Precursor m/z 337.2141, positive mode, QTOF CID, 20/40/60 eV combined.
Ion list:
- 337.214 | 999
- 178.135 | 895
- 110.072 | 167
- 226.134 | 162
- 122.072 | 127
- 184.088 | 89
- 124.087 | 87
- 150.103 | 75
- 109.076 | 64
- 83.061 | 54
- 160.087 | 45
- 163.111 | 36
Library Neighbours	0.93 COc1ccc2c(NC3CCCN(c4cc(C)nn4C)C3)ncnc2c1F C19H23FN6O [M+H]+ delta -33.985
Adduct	[M+H]+
Neutral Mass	336.2062
Candidate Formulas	C16H33FN2S2 (-0.3 ppm), C19H24N6 (+1.7 ppm), C11H25F5N6 (+2.2 ppm); 26 CHNOPSFCl formulas within 10 ppm
Formula	C19H24N6
Fragments	226.134 C14H16N3+, 184.088 C11H10N3+, 178.135 C10H16N3+, 150.103 C8H12N3+, 124.087 C6H10N3+, 122.072 C6H8N3+, 110.072 C5H8N3+, 109.076 C6H9N2+
Rdbe	11
Smiles	c1c(C)nn(C)c1N1CCCC(Nc2ncnc3c(C)cccc23)C1
